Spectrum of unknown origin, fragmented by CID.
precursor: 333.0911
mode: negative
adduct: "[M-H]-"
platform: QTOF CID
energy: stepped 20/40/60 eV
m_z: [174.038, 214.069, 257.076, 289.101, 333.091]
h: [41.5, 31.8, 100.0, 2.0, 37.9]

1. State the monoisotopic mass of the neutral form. 334.0987
2. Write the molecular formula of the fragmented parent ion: C16H17N2O4S-
3. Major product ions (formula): 257.076 C14H13N2OS-; 174.038 C10H8NS-
4. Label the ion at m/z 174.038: C10H8NS-
5. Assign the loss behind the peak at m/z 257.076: C2H4O3
6. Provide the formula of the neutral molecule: C16H18N2O4S
7. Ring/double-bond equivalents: 9
8. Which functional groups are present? carboxylic acid, amide, methoxy, benzene ring, thiazole
9. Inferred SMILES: C(=O)(O)C(C)(COC)NC(=O)c1csc(-c2ccccc2C)n1
